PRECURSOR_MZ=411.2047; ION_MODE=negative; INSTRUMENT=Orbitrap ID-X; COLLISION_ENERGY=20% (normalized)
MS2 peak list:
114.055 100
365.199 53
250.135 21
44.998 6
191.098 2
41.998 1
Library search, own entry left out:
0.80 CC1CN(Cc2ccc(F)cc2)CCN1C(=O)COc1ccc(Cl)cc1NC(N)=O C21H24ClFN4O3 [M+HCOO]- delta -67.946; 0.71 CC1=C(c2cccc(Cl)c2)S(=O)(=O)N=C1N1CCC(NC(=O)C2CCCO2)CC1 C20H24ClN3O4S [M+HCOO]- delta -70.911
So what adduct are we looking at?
[M+HCOO]-
Mass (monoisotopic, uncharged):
366.2067
What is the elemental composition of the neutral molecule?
C18H27FN4O3
Which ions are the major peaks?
365.199 C18H26FN4O3-, 114.055 C5H8NO2-
Calculate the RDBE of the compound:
7
Any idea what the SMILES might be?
CC(=O)N1CCCN(c2ccc(F)cc2NC(=O)NC(C)(C)CO)CC1
